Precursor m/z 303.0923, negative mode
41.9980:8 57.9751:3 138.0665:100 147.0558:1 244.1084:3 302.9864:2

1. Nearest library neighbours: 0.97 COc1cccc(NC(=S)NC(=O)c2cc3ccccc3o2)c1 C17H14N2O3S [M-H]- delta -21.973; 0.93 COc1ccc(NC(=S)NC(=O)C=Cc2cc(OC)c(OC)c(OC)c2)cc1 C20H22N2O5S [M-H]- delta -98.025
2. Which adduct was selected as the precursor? [M-H]-
3. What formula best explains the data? C14H16N4O2S
4. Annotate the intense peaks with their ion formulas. 41.9980 CNO-
5. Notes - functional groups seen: amide, methoxy, aniline nitrogen, benzene ring, pyrazole
6. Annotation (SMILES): CCn1cc(C(=O)NC(=S)Nc2cccc(OC)c2)cn1
7. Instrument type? Orbitrap ID-X
8. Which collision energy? NCE 20%
